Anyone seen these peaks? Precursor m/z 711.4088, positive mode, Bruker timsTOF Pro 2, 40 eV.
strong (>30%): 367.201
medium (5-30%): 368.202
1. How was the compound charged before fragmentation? [2M+Na]+
2. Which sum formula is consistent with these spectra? C20H28N2O3
